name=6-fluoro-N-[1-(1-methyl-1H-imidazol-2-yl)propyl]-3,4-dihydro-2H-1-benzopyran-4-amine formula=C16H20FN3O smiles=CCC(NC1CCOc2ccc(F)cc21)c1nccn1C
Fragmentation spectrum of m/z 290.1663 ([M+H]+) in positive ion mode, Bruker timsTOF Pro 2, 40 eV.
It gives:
strong (>30%): 123.092 151.056 123.061
medium (5-30%): 103.055 83.061
weak (<5%): 95.061 77.039
Collision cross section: 159.9
